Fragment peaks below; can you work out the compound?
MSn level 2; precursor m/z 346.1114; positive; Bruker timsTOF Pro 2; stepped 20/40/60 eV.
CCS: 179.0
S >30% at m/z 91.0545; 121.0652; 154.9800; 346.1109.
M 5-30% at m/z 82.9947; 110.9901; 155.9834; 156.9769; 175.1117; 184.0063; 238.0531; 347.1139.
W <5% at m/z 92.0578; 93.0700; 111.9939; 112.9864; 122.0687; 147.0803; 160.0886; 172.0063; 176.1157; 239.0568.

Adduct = [M+H]+
Fragments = 154.9800 C6H3O3S+, 121.0652 C8H9O+, 91.0545 C7H7+
Formula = C18H19NO4S
Rdbe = 10
Smiles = COc1ccccc1CC1CCCN1C(=O)c1ccc(C(=O)O)s1
